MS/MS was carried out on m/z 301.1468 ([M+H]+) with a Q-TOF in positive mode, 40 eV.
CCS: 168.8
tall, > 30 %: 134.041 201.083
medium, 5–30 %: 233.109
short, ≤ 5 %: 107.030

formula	C16H17FN4O
rdbe	10
groups	methoxy; tertiary amine; nitrile; benzene ring; pyrrolidine; imidazole; aryl fluoride
smiles	c1cnc(C2CC(OC)CN2Cc2cc(C#N)ccc2F)[nH]1
name	4-fluoro-3-{[(4R)-2-(1H-imidazol-2-yl)-4-methoxypyrrolidin-1-yl]methyl}benzonitrile
